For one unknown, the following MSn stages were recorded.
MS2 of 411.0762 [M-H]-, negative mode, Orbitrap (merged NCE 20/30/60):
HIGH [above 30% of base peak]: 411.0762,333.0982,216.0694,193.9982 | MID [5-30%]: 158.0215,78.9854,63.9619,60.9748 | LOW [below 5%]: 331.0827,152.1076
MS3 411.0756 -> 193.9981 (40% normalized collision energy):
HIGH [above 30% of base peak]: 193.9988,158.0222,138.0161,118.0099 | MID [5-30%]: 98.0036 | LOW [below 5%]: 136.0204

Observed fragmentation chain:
C16H19ClF3N2O3S- -(C9H15NO3S)-> C7H4ClF3N-
FORMULA	C16H20ClF3N2O3S
SMILES	CS(=O)(=O)N(CC(=O)Nc1cc(C(F)(F)F)ccc1Cl)C1CCCCC1
